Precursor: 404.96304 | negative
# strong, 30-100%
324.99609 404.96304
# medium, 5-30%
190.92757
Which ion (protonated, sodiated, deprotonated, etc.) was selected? [M+Cl]-
Monoisotopic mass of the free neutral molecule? 369.9946
Which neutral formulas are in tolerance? C15H12Cl2N2O3S (-2.5 ppm), C15H9Cl2FN2O4 (+3.5 ppm), C16H6F4O4S (+3.6 ppm), C8H12Cl2N8OS2 (-4.4 ppm); 89 CHNOPSFCl formulas within 5 ppm
Suggest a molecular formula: C15H12Cl2N2O3S
Major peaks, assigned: 324.99609 C14H11Cl2N2OS-
Resolved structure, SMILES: O=C(NCC1CN(c2ccc(Cl)c(Cl)c2)C(=O)O1)c1cccs1
Instrument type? Orbitrap ID-X
Collision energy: NCE 15
